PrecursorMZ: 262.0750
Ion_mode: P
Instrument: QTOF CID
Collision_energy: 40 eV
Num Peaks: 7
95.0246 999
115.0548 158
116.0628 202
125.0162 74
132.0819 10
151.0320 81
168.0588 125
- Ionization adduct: [M+H]+
- Neutral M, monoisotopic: 261.0669
- PRECURSOR_FORMULA: C13H13ClN3O+
- Product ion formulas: 168.0588 C9H11ClN+, 151.0320 C9H8Cl+, 116.0628 C9H8+, 115.0548 C9H7+, 95.0246 C4H3N2O+
- What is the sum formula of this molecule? C13H12ClN3O
- Molecular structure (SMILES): O=C(NC1CC1c1cccc(Cl)c1)c1cc[nH]n1
